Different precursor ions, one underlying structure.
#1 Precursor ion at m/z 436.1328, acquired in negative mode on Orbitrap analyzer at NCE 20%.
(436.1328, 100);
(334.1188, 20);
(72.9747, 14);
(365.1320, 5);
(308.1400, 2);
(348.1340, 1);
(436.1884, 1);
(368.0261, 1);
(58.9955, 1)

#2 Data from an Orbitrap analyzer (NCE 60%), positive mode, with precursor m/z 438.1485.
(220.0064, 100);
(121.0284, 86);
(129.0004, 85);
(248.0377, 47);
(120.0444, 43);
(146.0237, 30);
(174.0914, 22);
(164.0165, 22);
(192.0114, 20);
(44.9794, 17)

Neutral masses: 437.1401 from 436.1328 as [M-H]-, 437.1412 from 438.1485 as [M+H]+.
Molecular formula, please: C23H23N3O4S. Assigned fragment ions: from the [M+H]+ precursor, 248.0377 C12H10NO3S+; 220.0064 C10H6NO3S+; 146.0237 C8H4NO2+; 129.0004 C5H5O2S+; 120.0444 C7H6NO+. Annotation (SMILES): c1cc(NC(=O)C2=CSCCO2)ccc1C(=O)NCCc1c[nH]c2ccc(OC)cc12. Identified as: N-(4-{[2-(5-METHOXY-1H-INDOL-3-YL)ETHYL]CARBAMOYL}PHENYL)-5,6-DIHYDRO-1,4-OXATHIINE-2-CARBOXAMIDE.
